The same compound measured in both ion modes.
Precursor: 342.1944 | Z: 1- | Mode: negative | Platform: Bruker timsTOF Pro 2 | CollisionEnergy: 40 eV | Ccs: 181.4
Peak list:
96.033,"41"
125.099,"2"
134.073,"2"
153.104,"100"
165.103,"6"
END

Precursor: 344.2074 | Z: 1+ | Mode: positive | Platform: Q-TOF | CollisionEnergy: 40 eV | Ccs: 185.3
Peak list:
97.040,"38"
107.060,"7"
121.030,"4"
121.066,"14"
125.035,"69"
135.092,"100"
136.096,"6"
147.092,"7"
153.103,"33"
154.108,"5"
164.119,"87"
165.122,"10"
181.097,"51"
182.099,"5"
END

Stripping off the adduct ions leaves 343.2017 from 342.1944 as [M-H]-; 343.2001 from 344.2074 as [M+H]+.
{"formula": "C18H25N5O2", "fragments": "from the [M+H]+ precursor, 181.097 C9H13N2O2+, 164.119 C9H14N3+, 135.092 C8H11N2+, 125.035 C5H5N2O2+, 97.040 C4H5N2O+", "smiles": "CC(C)Cn1[nH]c(CC(=O)N2CCCC(c3ncccn3)C2)cc1=O"}
